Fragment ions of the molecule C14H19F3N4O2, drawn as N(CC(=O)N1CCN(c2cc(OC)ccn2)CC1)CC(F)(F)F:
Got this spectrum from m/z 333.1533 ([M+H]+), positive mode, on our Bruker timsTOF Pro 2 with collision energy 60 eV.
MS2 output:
high (over 30%):
151.087 [C8H11N2O+] 112.037 [C3H5F3N+] 108.045 [C6H6NO+] 92.031 [C3H4F2N+]
mid (5 to 30%):
136.064 125.071 [C6H9N2O+] 108.069
low (up to 5%):
177.103 [C10H13N2O+] 149.071 [C8H9N2O+] 135.055 [C7H7N2O+] 133.077 124.076 [C7H10NO+] 119.061 [C7H7N2+] 110.061 107.061 [C6H7N2+] 93.021 70.066 [C4H8N+]
Ion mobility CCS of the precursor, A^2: 170.7
